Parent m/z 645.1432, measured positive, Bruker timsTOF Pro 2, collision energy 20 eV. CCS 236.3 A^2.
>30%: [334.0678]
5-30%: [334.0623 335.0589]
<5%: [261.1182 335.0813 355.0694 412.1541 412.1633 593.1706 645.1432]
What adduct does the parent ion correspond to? [2M+Na]+
Neutral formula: C15H12F3NO3
